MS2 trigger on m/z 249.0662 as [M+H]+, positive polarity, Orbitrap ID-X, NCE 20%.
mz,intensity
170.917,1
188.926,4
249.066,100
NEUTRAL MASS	248.0586
FORMULA	C15H8N2O2
